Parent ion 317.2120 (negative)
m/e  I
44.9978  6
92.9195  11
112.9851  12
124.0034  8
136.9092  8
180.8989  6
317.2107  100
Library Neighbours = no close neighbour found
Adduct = [M-H]-
Formula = C20H30O3
Precursor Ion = C20H29O3-
Fragments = 44.9978 CHO2-
Class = Diterpenoids
Name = Isosteviol
Smiles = CC12CCC3C(CCC4C(C)(C(=O)O)CCCC34C)(CC1=O)C2
Instrument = Orbitrap ID-X
Collision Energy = NCE 20/60 merged
